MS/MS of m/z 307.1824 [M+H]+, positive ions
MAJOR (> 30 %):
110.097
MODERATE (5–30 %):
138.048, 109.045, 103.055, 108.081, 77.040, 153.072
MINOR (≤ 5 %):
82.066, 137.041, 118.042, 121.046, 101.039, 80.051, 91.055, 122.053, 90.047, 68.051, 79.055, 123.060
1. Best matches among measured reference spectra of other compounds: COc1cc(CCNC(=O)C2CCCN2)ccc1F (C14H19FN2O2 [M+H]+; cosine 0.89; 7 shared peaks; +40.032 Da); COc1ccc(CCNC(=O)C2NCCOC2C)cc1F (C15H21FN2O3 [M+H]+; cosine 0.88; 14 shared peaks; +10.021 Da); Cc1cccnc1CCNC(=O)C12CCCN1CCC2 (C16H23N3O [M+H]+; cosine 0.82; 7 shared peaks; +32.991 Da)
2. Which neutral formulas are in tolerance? C10H23FN8S (+0.3 ppm), C17H23FN2O2 (+2.5 ppm), C12H23F5N2O (+6.8 ppm); 17 CHNOPSFCl formulas within 10 ppm
3. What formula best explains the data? C17H23FN2O2
4. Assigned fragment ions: 153.072 C9H10FO+; 138.048 C8H7FO+; 110.097 C7H12N+; 109.045 C7H6F+; 82.066 C5H8N+
5. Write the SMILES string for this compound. COc1cc(C(C)NC(=O)C23CCCN2CCC3)ccc1F
6. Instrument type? Bruker timsTOF Pro 2
7. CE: 60 eV
8. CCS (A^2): 176.4
